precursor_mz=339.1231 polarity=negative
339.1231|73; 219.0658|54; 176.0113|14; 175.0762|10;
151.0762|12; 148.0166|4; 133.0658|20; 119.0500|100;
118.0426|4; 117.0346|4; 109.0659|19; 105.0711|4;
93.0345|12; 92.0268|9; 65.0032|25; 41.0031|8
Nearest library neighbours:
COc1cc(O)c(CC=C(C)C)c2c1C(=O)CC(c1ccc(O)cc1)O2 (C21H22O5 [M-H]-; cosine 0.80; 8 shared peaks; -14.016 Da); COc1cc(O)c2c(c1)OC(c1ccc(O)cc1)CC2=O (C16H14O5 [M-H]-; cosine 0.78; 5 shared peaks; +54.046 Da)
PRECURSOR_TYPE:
[M-H]-
Candidate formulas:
C8H20F4N6O2S (-0.2 ppm), C14H13FN10 (-1.4 ppm), C15H29ClO2S2 (+1.8 ppm), C20H20O5 (-2.1 ppm), C11H22F2N6S2 (-3.4 ppm); 34 CHNOPSFCl formulas within 5 ppm
Formula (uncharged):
C20H20O5
Give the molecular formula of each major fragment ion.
219.0658 C12H11O4-, 176.0113 C9H4O4-, 133.0658 C9H9O-, 119.0500 C8H7O-, 109.0659 C7H9O-
Class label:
Phenylpropanoids and polyketides / Flavonoids
Which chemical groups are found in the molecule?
ketone; phenol; benzene ring; prenyl
What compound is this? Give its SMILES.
CC(C)=CCc1c(O)cc(O)c2c1OC(c1ccc(O)cc1)CC2=O
What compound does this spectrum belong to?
8-Prenylnaringenin
MS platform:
Orbitrap ID-X, MSn scans merged into one pseudo-MS2
CE:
stepped or merged NCE 20/40/45/60
